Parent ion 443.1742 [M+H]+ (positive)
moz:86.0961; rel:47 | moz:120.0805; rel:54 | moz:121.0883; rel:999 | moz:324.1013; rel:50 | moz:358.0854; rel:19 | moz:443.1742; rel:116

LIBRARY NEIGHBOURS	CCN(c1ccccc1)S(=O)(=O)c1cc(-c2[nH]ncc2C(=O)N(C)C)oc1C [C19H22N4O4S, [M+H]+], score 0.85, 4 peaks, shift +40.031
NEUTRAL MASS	442.1675
CANDIDATE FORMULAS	C19H30ClF3N2O2S (+0.1 ppm), C18H30F3N2O3PS (+0.5 ppm), C22H26N4O4S (-1.3 ppm), C14H25ClF2N8O4 (+3.1 ppm), C25H25F3N2S (-4.8 ppm); 113 CHNOPSFCl formulas within 5 ppm
FORMULA	C22H26N4O4S
NAME	N,2-DIMETHYL-N-(4-METHYLPHENYL)-5-[4-(PIPERIDINE-1-CARBONYL)-1H-PYRAZOL-5-YL]FURAN-3-SULFONAMIDE
SMILES	Cc1ccc(N(C)S(=O)(=O)c2cc(-c3[nH]ncc3C(=O)N3CCCCC3)oc2C)cc1
INSTRUMENT	Orbitrap ID-X
COLLISION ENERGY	NCE 20%
